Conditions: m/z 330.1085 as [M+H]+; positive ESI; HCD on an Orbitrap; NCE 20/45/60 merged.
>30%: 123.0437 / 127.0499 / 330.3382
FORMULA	C16H15N3O5
FRAGMENTS	127.0499 C5H7N2O2+
SMILES	COC(=O)C1=NN(C(C)=O)C2C(=O)N(c3cccc(C)c3)C(=O)C12
